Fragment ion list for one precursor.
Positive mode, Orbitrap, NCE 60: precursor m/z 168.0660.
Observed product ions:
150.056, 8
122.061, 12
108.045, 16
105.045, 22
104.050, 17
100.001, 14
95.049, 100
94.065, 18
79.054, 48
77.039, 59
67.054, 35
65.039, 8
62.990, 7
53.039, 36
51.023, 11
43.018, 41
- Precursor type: [M+H]+
- Formula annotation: C8H9NO3
- Key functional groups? carboxylic acid, pyridine
- Tentative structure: Cc1cc(=O)[nH]c(C)c1C(=O)O
